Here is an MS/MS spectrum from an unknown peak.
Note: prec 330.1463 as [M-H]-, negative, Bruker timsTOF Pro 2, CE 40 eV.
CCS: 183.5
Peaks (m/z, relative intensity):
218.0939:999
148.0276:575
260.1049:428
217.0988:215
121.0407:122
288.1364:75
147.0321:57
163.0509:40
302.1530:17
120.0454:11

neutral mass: 331.1532
precursor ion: C17H20N3O4-
fragments: 260.1049 C13H14N3O3-; 218.0939 C11H12N3O2-; 148.0276 C7H4N2O2-
formula: C17H21N3O4
rdbe: 9
groups: amide, lactam, benzene ring, pyrrolidine
smiles: CC(C)C(=O)N1CCCC1C(=O)Nc1ccc2c(c1)NC(=O)CO2
